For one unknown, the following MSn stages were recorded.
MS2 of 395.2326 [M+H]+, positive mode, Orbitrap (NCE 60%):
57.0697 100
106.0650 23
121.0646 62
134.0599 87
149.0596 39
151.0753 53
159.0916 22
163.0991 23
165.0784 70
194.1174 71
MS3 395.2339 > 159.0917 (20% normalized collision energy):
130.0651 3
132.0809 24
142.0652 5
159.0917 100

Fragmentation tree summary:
C24H31N2O3+ -(C14H20O3)-> C10H11N2+
Formula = C24H30N2O3
Smiles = CCOc1ccc(C(CNC(=O)CC(C)C)c2c[nH]c3ccccc23)cc1OC
